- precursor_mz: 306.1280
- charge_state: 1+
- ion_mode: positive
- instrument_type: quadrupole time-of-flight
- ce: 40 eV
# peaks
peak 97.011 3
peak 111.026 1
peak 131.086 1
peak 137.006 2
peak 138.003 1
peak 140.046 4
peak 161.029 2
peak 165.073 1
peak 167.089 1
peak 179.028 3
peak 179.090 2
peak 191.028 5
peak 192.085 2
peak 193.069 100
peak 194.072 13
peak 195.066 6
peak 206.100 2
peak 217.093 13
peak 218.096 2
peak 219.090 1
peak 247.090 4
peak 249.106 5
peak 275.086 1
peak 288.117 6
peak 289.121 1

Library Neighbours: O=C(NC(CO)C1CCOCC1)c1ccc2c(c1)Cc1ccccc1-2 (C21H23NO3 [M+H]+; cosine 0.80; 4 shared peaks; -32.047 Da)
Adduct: [M+H]+
Formula: C15H19N3O2S
Fragments: 288.117 C15H18N3OS+; 249.106 C13H17N2OS+; 247.090 C13H15N2OS+; 191.028 C9H7N2OS+; 140.046 C5H6N3O2+; 97.011 C5H5S+
Neutral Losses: H2O (water) to 288.117
Groups: amide, thiophene
Name: 2-[5-(5,5-dimethyl-4,5,6,7-tetrahydro-1-benzothiophen-2-yl)-1,2,4-oxadiazol-3-yl]-N-methylacetamide
Smiles: CNC(=O)Cc1noc(-c2cc3c(s2)CCC(C)(C)C3)n1
